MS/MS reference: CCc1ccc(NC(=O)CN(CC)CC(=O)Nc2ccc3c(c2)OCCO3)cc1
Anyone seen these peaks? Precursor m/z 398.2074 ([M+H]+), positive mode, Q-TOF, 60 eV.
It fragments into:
HIGH [30-100%]: [134.097 164.071]
MID [5-30%]: [106.065 119.073 136.053]
LOW [0-5%]: [108.045 136.040]
